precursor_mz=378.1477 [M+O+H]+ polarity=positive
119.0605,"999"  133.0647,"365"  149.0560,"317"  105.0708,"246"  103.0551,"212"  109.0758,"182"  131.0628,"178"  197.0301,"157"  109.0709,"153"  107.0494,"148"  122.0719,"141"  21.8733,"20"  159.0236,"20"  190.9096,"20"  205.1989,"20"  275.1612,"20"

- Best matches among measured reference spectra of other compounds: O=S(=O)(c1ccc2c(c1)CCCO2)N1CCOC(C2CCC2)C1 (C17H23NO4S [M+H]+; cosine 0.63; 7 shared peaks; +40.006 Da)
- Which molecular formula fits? C18H23N3O3S
- Label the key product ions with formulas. 133.0647 C9H9O+, 119.0605 C7H7N2+, 109.0758 C6H9N2+, 107.0494 C7H7O+, 105.0708 C8H9+, 103.0551 C8H7+
- In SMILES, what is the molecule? CC1Cc2cc(S(=O)(=O)N(C)CC3CCc4nccn4C3)ccc2O1
- What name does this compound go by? N-({5H,6H,7H,8H-imidazo[1,2-a]pyridin-6-yl}methyl)-N,2-dimethyl-2,3-dihydro-1-benzofuran-5-sulfonamide
- MS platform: Bruker timsTOF Pro 2
- Energy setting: 60 eV
- Collision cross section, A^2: 189.9
